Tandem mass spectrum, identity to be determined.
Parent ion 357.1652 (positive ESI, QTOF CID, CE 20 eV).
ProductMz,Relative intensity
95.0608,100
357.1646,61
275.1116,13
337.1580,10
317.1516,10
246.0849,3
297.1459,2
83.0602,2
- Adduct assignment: [M+H]+
- What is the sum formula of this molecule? C15H19F3N6O
- Propose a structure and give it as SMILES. Cn1cc(CNC(=O)NCC2CCc3nc(C(F)(F)F)cn3C2)cn1
